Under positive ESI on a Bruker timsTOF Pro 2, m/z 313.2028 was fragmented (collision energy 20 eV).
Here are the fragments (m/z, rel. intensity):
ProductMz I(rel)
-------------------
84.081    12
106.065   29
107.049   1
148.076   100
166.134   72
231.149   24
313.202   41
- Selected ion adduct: [M+H]+
- neutral_monoisotopic_mass: 312.1950
- What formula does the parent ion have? C18H25N4O+
- Determine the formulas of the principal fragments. 166.134 C9H16N3+, 148.076 C9H10NO+, 106.065 C7H8N+
- Can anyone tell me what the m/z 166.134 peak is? C9H16N3+
- Which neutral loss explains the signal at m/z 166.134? C9H9NO
- Diagnostic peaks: 84.081 = tetrahydropyridinium (piperidine type)
- Elemental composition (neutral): C18H24N4O
- Double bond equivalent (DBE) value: 9
- Contained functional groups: amide; tertiary amine; benzene ring; piperidine; pyrazole
- Resolved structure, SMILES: CC(=O)Nc1ccc(CN2CCCC(n3cc(C)cn3)C2)cc1
